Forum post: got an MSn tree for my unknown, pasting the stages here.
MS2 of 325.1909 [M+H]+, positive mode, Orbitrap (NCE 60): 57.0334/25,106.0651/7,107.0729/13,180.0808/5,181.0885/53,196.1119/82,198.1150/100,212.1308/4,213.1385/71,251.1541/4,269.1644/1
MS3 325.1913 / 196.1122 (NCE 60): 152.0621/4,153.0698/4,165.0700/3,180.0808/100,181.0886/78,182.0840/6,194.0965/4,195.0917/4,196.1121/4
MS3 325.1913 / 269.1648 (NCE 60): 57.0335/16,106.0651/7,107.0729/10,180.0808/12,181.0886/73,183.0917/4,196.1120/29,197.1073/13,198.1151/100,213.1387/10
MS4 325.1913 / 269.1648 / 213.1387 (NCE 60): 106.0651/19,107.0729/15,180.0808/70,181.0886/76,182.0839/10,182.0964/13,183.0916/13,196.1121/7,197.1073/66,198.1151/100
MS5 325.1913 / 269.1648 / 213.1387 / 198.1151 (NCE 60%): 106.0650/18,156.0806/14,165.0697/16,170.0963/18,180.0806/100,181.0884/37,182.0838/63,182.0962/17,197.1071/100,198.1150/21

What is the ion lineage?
C20H25N2O2+, minus C6H11NO2 gives C14H14N+
C20H25N2O2+, minus C3H4O gives C17H21N2O+, minus C3H4O gives C14H17N2+, minus CH3 gives C13H14N2+
- Identify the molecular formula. C20H24N2O2
- Best-matching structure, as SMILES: CCC(=O)Nc1ccc(-c2ccc(NC(=O)CC)c(C)c2)cc1C
